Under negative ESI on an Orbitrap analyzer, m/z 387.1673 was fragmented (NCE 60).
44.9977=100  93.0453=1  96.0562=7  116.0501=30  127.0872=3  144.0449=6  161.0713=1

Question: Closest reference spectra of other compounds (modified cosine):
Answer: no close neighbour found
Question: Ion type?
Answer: [M+HCOO]-
Question: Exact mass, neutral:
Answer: 342.1692
Question: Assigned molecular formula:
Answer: C18H22N4O3
Question: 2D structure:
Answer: COCCn1cc(CNC(=O)C2Cc3ccccc3N2C(C)=O)cn1
